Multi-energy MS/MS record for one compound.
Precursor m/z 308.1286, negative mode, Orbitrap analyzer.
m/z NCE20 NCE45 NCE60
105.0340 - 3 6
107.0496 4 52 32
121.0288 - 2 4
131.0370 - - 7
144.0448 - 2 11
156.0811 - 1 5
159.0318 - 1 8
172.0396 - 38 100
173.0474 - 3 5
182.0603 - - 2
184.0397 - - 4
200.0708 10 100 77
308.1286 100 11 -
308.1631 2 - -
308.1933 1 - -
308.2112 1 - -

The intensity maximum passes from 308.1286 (C19H18NO3-) at low energy to 172.0396 (C10H6NO2-) at high energy.
Question: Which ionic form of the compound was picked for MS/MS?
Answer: [M-H]-
Question: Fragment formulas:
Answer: 200.0708 C12H10NO2-, 172.0396 C10H6NO2-, 144.0448 C9H6NO-, 107.0496 C7H7O-
Question: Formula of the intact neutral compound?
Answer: C19H19NO3
Question: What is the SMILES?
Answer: c1ccc2[nH]c(O)c(CCCOCc3ccccc3)c(=O)c2c1
